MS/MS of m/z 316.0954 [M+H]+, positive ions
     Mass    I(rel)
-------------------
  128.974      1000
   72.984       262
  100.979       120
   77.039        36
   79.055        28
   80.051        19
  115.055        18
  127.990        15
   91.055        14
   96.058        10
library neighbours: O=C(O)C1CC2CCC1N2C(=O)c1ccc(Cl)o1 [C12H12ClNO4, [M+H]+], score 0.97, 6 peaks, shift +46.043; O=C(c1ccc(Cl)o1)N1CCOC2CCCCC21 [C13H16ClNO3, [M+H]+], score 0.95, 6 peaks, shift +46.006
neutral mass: 315.0874
formula: C14H18ClNO5
fragments: 128.974 C5H2ClO2+; 100.979 C4H2ClO+; 77.039 C6H5+; 72.984 C3H2Cl+
groups: carboxylic acid; amide; furan; aryl chloride
smiles: CCOC1CC(NC(=O)c2ccc(Cl)o2)(C(=O)O)C1(C)C
instrument: Bruker timsTOF Pro 2
collision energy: 60 eV
ccs: 167.8
